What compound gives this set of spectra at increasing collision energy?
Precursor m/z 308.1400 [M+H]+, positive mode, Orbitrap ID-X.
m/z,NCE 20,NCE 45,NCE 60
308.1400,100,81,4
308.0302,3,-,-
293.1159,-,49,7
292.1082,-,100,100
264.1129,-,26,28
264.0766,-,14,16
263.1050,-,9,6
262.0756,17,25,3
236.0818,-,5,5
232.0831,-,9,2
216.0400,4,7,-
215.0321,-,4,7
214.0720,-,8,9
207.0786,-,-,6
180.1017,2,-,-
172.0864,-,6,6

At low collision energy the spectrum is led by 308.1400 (C18H18N3O2+); at high energy, 292.1082 (C17H14N3O2+) takes over.
1. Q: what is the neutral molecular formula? C18H17N3O2
2. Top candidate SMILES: COc1ccc(C2=Nc3ccccc3N3CCN=C23)cc1OC
